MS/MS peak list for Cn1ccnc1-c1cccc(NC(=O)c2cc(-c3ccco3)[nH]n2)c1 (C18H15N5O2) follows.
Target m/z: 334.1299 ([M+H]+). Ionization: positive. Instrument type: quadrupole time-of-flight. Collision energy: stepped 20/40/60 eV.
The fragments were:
<pre>
77.039 Th, 6
78.036 Th, 2
105.034 Th, 7
106.029 Th, 7
131.063 Th, 2
132.068 Th, 3
133.041 Th, 2
157.076 Th, 4
161.035 Th, 35
174.103 Th, 62
200.082 Th, 28
334.131 Th, 100
</pre>
CCS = 186.1
